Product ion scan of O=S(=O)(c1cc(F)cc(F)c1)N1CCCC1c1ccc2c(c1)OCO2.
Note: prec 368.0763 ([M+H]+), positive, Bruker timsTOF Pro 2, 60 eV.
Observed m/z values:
strong (>30%): 91.055 115.055 117.071 145.066
medium (5-30%): 113.021 [C6H3F2+] 127.055
weak (<5%): 135.045 141.026 175.076
Collision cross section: 170.7
